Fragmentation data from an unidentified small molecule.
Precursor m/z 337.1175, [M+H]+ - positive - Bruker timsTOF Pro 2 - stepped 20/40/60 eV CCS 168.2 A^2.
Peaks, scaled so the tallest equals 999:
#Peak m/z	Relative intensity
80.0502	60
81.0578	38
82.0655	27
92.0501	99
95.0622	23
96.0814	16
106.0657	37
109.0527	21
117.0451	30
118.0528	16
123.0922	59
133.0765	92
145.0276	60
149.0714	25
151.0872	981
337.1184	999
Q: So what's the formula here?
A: C14H16F4N2O3
Q: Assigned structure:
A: Cc1ccc2c(n1)OCCN2C(=O)CCOCC(F)(F)C(F)F
